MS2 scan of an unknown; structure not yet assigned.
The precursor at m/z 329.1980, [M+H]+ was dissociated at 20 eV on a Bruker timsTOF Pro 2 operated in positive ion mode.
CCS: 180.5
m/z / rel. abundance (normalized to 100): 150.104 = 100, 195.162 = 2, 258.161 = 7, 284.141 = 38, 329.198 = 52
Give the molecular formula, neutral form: C18H24N4O2. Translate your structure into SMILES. C1CCCCc2nnc(COc3c(C)cccc3C(=O)NCC)n21.
